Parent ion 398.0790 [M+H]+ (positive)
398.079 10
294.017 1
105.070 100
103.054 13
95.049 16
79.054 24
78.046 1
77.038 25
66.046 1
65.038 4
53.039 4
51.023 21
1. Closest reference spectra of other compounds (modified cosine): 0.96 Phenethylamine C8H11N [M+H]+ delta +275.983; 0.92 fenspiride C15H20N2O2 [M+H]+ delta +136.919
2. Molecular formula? C20H16FN3OS2
3. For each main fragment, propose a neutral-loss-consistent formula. 105.070 C8H9+, 79.054 C6H7+, 77.038 C6H5+
4. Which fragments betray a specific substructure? 77.038 = phenyl
5. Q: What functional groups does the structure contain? thioether, benzene ring, thiophene, pyrimidine, aryl fluoride
6. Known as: 3-amino-6-(4-fluorophenyl)-2-[(4-methylbenzyl)sulfanyl]thieno[3,2-d]pyrimidin-4(3H)-one
7. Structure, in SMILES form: Cc1ccc(CSc2nc3cc(-c4ccc(F)cc4)sc3c(=O)n2N)cc1
8. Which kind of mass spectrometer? Orbitrap ID-X, MSn scans merged into one pseudo-MS2
9. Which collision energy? stepped or merged NCE 15/20/40/60
